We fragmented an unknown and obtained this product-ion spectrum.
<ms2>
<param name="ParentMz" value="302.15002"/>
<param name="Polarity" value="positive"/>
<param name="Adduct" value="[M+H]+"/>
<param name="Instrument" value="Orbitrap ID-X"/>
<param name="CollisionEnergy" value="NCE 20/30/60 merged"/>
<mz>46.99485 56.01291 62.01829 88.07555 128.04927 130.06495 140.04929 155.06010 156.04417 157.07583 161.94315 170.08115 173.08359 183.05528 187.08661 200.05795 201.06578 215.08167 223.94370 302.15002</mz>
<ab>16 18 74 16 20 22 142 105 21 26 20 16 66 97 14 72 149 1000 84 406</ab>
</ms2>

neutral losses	C4H9NO (morpholine) to 215.08167
formula	C16H19N3O3
groups	methoxy, urea, benzene ring, pyridine, morpholine
smiles	COc1cc(CNC(=O)N2CCOCC2)c2ccccc2n1
